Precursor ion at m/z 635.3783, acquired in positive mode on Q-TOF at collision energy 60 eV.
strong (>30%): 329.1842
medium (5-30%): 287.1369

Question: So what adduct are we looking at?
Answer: [2M+Na]+
Question: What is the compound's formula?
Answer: C17H26N2O3
Question: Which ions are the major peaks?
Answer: 329.1842 C17H26N2NaO3+; 287.1369 C14H20N2NaO3+
Question: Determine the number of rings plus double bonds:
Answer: 6
Question: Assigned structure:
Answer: CC(C)Oc1ccc(C(=O)N2CCCC(CCO)CC2)nc1
